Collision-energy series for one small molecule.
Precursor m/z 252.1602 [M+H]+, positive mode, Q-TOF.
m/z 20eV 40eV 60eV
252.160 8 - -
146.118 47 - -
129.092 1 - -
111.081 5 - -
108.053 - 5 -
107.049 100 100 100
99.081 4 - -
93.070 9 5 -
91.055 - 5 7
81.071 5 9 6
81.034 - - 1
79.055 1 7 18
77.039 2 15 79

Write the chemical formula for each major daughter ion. 146.118 C7H16NO2+; 107.049 C7H7O+; 79.055 C6H7+; 77.039 C6H5+
Molecular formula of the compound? C14H21NO3
SMILES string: c1(CNC2(CCO)CCOCC2)ccc(O)cc1
Name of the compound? 4-({[4-(2-hydroxyethyl)oxan-4-yl]amino}methyl)phenol
